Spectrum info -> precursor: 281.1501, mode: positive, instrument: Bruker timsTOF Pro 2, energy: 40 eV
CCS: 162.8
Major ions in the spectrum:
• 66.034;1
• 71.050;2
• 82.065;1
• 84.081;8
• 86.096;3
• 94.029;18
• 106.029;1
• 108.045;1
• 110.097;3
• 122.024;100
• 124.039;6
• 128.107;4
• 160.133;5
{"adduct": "[M+H]+", "formula": "C14H20N2O4", "fragments": "122.024 C6H4NO2+, 94.029 C5H4NO+, 84.081 C5H10N+", "smiles": "COCC1CN(C(=O)c2ccc(O)nc2)CC(C)(C)O1", "name": "5-[6-(methoxymethyl)-2,2-dimethylmorpholine-4-carbonyl]pyridin-2-ol"}
